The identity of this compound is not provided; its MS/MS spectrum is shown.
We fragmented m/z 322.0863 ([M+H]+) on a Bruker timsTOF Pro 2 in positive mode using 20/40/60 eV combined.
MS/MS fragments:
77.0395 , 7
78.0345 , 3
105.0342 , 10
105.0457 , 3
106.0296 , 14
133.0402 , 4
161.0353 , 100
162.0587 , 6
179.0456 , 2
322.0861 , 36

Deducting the [M+H]+ adduct from the precursor gives 322.0863 - 1.0073 = 321.0790 Da.
Of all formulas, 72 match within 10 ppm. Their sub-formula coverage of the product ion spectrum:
C13H13FN5O2P -0.2 ppm, 100%
C12H9F2N7O2 +1.4 ppm, 100%
C14H15N3O4S +2.2 ppm, 100%
C9H10F3N7O3 -2.2 ppm, 100%
Tied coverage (C14H15N3O4S / C12H9F2N7O2). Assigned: C14H15N3O4S | +2.2 ppm | RDBE 9
Fragment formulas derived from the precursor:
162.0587 C6H12NO2S+, loss of C8H4N2O2
161.0353 C8H5N2O2+, loss of C6H11NO2S
133.0402 C7H5N2O+, loss of C7H11NO3S
105.0342 C7H5O+, loss of C7H11N3O3S
77.0395 C6H5+, loss of C8H11N3O4S
Suggested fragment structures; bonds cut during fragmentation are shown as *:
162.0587 *N1CC2CCS(=O)(=O)C2C1
161.0353 *C(=O)c1cc(-c2ccco2)[nH]n1
133.0402 *c1cc(-c2ccco2)[nH]n1
Identified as O=C(c1cc(-c2ccco2)[nH]n1)N1CC2CCS(=O)(=O)C2C1 (molecular formula C14H15N3O4S).
